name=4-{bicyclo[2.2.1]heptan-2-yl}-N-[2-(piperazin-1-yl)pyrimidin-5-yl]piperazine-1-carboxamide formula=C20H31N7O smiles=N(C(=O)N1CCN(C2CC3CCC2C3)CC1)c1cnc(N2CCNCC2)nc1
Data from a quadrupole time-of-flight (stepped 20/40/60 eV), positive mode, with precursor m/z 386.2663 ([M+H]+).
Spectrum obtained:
87.0923 12 C4H11N2+
95.0861 23 C7H11+
163.0620 46 C7H7N4O+
181.1701 100 C11H21N2+
206.1038 68 C9H12N5O+
386.2673 9 C20H32N7O+
CCS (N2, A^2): 203.2
